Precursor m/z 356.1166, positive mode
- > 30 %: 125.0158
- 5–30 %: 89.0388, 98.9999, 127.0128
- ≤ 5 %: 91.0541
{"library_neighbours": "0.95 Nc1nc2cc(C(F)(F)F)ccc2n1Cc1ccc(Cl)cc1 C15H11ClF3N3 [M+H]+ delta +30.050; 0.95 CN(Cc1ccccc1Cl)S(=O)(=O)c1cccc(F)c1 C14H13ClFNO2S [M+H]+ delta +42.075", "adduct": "[M+H]+", "candidate_formulas": "C14H15F2N5O4 (+0.3 ppm), C19H18ClN3O2 (+1.6 ppm), C11H16F3N5O5 (-2.9 ppm), C14H18ClF4N3O (+5.3 ppm), C8H17F4N5O6 (-6.1 ppm); 85 CHNOPSFCl formulas within 10 ppm", "formula": "C19H18ClN3O2", "groups": "amide, benzene ring, aryl chloride", "smiles": "Cc1ccc(-c2noc(CCC(=O)NCc3cccc(Cl)c3)n2)cc1", "instrument": "Bruker timsTOF Pro 2", "collision_energy": "60 eV", "ccs": "190.1"}
